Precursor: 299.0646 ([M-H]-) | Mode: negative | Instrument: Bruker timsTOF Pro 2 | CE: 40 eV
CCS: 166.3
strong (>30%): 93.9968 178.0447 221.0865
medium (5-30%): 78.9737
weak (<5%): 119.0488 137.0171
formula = C11H16N4O2S2
precursor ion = C11H15N4O2S2-
smiles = Cc1nc(NCCNS(C)(=O)=O)c2c(C)csc2n1
